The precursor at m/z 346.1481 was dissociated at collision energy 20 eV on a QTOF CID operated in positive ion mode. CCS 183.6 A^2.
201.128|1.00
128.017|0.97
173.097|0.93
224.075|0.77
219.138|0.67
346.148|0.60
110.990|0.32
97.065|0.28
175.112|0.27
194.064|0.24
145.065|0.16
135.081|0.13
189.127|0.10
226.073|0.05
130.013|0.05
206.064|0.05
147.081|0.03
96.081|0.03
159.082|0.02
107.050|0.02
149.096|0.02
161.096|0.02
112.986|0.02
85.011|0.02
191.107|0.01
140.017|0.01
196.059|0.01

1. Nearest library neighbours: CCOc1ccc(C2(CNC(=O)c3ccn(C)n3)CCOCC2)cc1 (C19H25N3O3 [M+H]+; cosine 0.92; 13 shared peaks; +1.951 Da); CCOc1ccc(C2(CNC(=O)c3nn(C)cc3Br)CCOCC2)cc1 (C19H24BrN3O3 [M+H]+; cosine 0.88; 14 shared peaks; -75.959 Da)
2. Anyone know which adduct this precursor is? [M+H]+
3. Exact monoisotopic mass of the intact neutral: 345.1399
4. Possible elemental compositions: C9H24FN7O2S2 (-2.5 ppm), C19H23NO3S (+2.8 ppm), C18H26Cl2FN (-5.2 ppm), C10H20N9O3P (-5.4 ppm), C12H23F3N3O3P (-6.1 ppm); 57 CHNOPSFCl formulas within 10 ppm
5. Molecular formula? C19H23NO3S
6. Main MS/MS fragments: 201.128 C14H17O+, 173.097 C12H13O+, 128.017 C5H6NOS+
7. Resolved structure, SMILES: CCOc1ccc(C2(CNC(=O)c3cccs3)CCOCC2)cc1
